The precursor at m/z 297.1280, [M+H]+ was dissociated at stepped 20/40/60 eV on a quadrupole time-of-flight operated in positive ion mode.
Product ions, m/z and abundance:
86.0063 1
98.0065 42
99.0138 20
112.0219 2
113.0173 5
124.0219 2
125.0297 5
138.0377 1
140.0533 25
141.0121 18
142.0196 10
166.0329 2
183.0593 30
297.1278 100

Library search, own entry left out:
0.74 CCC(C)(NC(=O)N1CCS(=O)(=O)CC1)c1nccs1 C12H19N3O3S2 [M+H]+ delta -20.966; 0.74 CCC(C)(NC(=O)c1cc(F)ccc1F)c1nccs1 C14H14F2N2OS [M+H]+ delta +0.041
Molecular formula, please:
C14H20N2O3S
Fragment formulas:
183.0593 C8H11N2OS+, 142.0196 C5H6N2OS+, 141.0121 C5H5N2OS+, 140.0533 C7H10NS+, 125.0297 C6H7NS+, 113.0173 C4H5N2S+, 99.0138 C4H5NS+, 98.0065 C4H4NS+
SMILES:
O=C(NC1(CCO)CCOC1)c1cnc(CC2CC2)s1
